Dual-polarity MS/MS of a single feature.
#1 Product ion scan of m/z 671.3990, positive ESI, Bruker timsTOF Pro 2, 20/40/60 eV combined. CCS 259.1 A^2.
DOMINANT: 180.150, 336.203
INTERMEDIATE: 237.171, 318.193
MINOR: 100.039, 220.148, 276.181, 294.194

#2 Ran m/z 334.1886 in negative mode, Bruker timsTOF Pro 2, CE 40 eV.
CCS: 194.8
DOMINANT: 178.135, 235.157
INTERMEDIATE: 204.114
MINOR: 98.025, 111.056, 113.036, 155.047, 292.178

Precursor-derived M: 335.1959 from 671.3990 as [2M+H]+; 335.1959 from 334.1886 as [M-H]-.
Formula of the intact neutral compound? C16H25N5O3
Key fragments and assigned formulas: from the [M-H]- precursor, 235.157 C12H19N4O-; 204.114 C11H14N3O-; 178.135 C10H16N3-; 113.036 C4H5N2O2-
Compound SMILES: C1CCC(Cc2cc(NC(=O)CNC(=O)CNC(C)=O)[nH]n2)CC1
Common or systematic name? N-({[3-(cyclohexylmethyl)-1H-pyrazol-5-yl]carbamoyl}methyl)-2-acetamidoacetamide
